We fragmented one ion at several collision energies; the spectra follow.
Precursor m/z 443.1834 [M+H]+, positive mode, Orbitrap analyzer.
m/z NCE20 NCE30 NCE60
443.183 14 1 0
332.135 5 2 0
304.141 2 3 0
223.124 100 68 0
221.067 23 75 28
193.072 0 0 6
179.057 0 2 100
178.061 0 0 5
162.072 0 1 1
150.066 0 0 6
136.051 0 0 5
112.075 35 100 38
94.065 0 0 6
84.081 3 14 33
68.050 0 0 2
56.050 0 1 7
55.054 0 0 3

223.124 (C12H16FN2O+) dominates at low energy and 179.057 (C7H7N4O2+) at high energy.
{"fragments": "223.124 C12H16FN2O+, 221.067 C9H9N4O3+, 179.057 C7H7N4O2+, 112.075 C6H10NO+, 84.081 C5H10N+", "formula": "C21H23FN6O4", "smiles": "Cn1c(=O)[nH]c(=O)c2[nH]c(CCC(=O)N3CCC(C(=O)Nc4cccc(F)c4)CC3)nc21"}
